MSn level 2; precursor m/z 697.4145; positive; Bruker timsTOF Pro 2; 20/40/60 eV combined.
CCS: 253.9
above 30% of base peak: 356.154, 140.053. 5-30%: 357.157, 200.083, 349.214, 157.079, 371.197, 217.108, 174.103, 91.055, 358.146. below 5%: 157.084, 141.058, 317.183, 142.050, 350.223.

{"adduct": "[2M+H]+", "neutral_mass": "348.2049", "formula": "C19H28N2O4", "precursor_ion": "C38H57N4O8+", "fragments": "349.214 C19H29N2O4+; 142.050 C6H8NO3+; 91.055 C7H7+", "smiles": "COC1(C(=O)Nc2cc(NC(=O)C(C)(C)C)ccc2C)CCOCC1"}
